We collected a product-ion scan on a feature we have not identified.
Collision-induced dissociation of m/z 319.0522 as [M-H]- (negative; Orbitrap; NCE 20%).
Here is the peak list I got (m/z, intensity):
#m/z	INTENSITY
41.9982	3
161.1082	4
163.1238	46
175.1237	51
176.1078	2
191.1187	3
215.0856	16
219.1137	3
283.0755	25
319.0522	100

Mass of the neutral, [M-H]- basis: 319.0522 + 1.0073 = 320.0595 Da
Candidates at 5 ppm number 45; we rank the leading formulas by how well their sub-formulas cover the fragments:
C12H17ClN2O4S -0.9 ppm, 100%
C11H17N2O5PS -0.3 ppm, 82%
C13H18ClFN2S2 +3.4 ppm, 66%
C10H11ClF2N6O2 -1.7 ppm, 28%
m/z 283.0755 fits C12H15N2O4S- from C12H17ClN2O4S but has no sub-formula in C11H17N2O5PS.
The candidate C12H17ClN2O4S wins on explained fragment intensity; error -0.9 ppm, RDBE 5.
Here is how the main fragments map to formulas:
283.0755 C12H15N2O4S-, loss of hydrogen chloride (ClH)
215.0856 C9H15N2O2S-, loss of C3HClO2
Annotated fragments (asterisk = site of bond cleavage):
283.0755 *c1oc(S(N)(=O)=O)cc1C(=O)N1CCCC(CC)C1
Pretty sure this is CCC1CCCN(C(=O)c2cc(S(N)(=O)=O)oc2Cl)C1 - formula checks out as C12H17ClN2O4S.
